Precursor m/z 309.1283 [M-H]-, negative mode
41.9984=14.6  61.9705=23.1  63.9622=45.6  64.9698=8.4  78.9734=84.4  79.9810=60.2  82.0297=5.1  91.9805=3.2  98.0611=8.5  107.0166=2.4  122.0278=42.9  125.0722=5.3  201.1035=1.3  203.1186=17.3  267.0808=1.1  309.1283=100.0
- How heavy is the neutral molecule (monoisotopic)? 310.1351
- Which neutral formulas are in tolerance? C23H18O (-0.6 ppm), C15H22N2O3S (+1.5 ppm), C12H23FN2O4S (-2.2 ppm), C14H24ClFO4 (+2.8 ppm), C12H20F2N2O5 (+5.0 ppm); 21 CHNOPSFCl formulas within 5 ppm
- Determine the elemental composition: C15H22N2O3S
- Fragment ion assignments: 79.9810 H2NO2S-, 78.9734 HNO2S-, 63.9622 O2S-
- Substructure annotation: lactam, sulfonamide, benzene ring
- Translate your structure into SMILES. CCCS(=O)(=O)NCC1CC(=O)N(Cc2ccccc2)C1
- Instrument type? Orbitrap ID-X, MSn scans merged into one pseudo-MS2
- CE: stepped or merged NCE 20/40/45/60
